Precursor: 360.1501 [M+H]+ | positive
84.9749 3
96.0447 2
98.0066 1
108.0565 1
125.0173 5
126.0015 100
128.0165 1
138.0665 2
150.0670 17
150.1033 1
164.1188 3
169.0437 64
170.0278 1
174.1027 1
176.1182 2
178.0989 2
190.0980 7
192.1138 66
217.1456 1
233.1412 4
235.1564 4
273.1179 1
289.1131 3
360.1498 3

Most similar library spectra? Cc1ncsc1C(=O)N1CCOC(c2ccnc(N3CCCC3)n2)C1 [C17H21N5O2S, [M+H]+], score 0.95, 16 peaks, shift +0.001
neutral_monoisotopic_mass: 359.1416
Which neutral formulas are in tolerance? C16H26ClN3O2S (-1.7 ppm), C17H21N5O2S (+3.4 ppm), C9H17F4N9O2 (-3.6 ppm), C10H21F3N7O2P (-5.1 ppm), C14H27F2NO3S2 (+7.7 ppm); 69 CHNOPSFCl formulas within 10 ppm
Molecular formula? C17H21N5O2S
Peak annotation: 192.1138 C10H14N3O+, 190.0980 C10H12N3O+, 169.0437 C7H9N2OS+, 150.0670 C7H8N3O+, 126.0015 C5H4NOS+
Give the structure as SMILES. Cc1nscc1C(=O)N1CCOC(c2ccnc(N3CCCC3)n2)C1
Instrument: Bruker timsTOF Pro 2
Collision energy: 40 eV
Collision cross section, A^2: 185.8
